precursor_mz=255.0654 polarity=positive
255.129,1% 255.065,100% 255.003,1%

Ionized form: [M+H]+
Formulas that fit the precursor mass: C15H10O4 (+0.8 ppm), C8H10N6O2S (-1.9 ppm), C16H6N4 (-4.4 ppm); 15 CHNOPSFCl formulas within 5 ppm
So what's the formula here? C15H10O4
Annotated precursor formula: C15H11O4+
Instrument: Orbitrap ID-X
Which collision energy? NCE 15%
